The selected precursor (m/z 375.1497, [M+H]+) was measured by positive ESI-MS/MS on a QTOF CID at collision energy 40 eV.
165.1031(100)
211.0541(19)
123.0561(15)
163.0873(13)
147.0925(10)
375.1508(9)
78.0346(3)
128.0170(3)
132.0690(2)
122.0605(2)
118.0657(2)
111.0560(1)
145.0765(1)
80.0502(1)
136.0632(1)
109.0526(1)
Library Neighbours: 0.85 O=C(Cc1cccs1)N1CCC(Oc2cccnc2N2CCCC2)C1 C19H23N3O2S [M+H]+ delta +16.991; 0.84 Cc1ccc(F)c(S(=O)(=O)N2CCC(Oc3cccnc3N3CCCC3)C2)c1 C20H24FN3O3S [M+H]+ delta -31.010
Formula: C18H22N4O3S
Fragments: 165.1031 C9H13N2O+, 163.0873 C9H11N2O+, 147.0925 C9H11N2+, 123.0561 C6H7N2O+, 78.0346 C5H4N+
Smiles: O=S(=O)(c1ccccn1)N1CCC(Oc2cccnc2N2CCCC2)C1
